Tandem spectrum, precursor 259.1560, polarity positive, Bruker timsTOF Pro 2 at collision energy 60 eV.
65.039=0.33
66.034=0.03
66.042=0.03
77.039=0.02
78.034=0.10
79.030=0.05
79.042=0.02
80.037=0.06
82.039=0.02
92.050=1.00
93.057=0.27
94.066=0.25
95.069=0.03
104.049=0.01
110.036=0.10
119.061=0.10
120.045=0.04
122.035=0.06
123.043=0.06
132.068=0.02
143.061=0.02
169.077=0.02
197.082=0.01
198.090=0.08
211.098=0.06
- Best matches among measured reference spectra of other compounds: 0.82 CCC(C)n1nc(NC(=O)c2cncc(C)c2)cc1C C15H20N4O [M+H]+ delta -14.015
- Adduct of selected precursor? [M+H]+
- Which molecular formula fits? C14H18N4O
- Annotate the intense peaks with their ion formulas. 119.061 C7H7N2+; 94.066 C6H8N+; 92.050 C6H6N+
- Name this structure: N-(3-butyl-1H-pyrazol-5-yl)-5-methylpyridine-3-carboxamide
- Give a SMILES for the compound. CCCCc1cc(NC(=O)c2cncc(C)c2)[nH]n1
